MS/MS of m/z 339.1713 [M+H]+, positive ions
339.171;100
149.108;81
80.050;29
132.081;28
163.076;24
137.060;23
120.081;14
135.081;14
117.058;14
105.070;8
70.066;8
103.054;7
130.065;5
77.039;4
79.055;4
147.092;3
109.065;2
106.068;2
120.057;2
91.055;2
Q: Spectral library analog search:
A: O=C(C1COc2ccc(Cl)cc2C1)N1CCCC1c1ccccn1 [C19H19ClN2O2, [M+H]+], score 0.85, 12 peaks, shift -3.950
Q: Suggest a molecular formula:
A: C20H22N2O3
Q: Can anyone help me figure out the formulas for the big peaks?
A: 149.108 C9H13N2+, 132.081 C9H10N+, 80.050 C5H6N+
Q: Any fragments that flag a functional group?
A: 70.066 = pyrrolinium (proline/pyrrolidine immonium)
Q: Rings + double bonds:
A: 11
Q: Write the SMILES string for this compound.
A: COc1ccc2c(c1)OCC(C(=O)N1CCCC1c1ccccn1)C2
Q: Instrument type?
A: Bruker timsTOF Pro 2
Q: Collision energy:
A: stepped 20/40/60 eV
Q: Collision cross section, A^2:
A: 174.7
